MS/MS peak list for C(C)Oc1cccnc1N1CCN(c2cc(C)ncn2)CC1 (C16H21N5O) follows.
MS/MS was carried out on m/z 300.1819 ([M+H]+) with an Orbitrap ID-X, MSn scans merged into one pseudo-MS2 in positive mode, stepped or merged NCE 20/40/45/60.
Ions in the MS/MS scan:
300.1821:100 163.0866:85 136.0869:72 191.1180:46 137.0710:38 110.0712:33 66.0338:20 91.0540:15 119.0490:13 109.0760:12 42.0339:11 112.0393:10 165.1023:10 161.0710:10 44.0495:9 162.0788:8 92.0494:7 135.0553:7
